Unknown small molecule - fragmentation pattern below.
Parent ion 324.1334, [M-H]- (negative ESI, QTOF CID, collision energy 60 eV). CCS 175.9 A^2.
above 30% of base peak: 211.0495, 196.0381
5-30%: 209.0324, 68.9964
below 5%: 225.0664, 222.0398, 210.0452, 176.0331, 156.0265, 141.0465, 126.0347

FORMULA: C16H18F3N3O
SMILES: CC(C)(C)NC(=O)CNc1cc(C(F)(F)F)nc2ccccc12
